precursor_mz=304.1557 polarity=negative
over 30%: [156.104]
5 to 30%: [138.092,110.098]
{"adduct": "[M-H]-", "candidate_formulas": "C17H23NO4 (+0.9 ppm), C14H24FNO5 (-2.9 ppm), C15H28FNS2 (-5.7 ppm), C15H20FN5O (-7.2 ppm), C17H24ClN3 (-9.5 ppm); 18 CHNOPSFCl formulas within 10 ppm", "formula": "C17H23NO4", "fragments": "156.104 C8H14NO2-, 138.092 C8H12NO-, 110.098 C7H12N-", "rdbe": "7", "smiles": "COC(C(=O)N1CCCCC1CCC(=O)O)c1ccccc1", "instrument": "Bruker timsTOF Pro 2", "collision_energy": "40 eV", "ccs": "175.0"}
